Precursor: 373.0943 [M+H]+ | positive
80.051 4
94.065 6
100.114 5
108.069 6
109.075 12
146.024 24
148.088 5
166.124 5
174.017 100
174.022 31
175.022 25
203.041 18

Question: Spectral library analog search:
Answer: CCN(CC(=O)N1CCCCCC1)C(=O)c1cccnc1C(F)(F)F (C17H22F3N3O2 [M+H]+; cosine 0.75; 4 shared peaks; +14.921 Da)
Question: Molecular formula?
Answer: C15H15F3N4O2S
Question: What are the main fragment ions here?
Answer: 174.017 C7H3F3NO+; 109.075 C6H9N2+; 94.065 C6H8N+
Question: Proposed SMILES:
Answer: Cn1cc(C2CS(=O)CCN2C(=O)c2ccc(C(F)(F)F)nc2)cn1
Question: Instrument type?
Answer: Bruker timsTOF Pro 2
Question: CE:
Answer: 40 eV
Question: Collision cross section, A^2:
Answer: 192.8
